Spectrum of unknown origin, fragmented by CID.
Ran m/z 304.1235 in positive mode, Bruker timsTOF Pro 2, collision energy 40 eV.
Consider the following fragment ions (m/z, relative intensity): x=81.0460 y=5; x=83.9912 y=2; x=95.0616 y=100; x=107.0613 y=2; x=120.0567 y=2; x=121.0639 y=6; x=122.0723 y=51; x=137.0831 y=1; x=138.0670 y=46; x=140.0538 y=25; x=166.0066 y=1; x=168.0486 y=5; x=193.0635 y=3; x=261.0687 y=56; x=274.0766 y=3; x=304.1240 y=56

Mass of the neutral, [M+H]+ basis: 304.1235 - 1.0073 = 303.1162 Da
Accurate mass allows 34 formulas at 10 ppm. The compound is C14H17N5OS (+2.8 ppm, 9 rings plus double bonds).
Can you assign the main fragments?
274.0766 C12H12N5OS+, loss of C2H6
261.0687 C11H11N5OS+, loss of C3H7
140.0538 C7H10NS+, loss of C7H8N4O
95.0616 C5H7N2+, loss of C9H11N3OS
81.0460 C4H5N2+, loss of C10H13N3OS
Product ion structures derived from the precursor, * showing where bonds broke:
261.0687 *Cc1ncc(-c2nc(Cc3cncn3C)no2)s1
140.0538 *c1cnc(CC(C)C)s1
95.0616 *Cc1cncn1C
81.0460 *c1cncn1C
With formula C14H17N5OS, the structure that explains the spectrum is s1c(-c2nc(Cc3cncn3C)no2)cnc1CC(C)C.
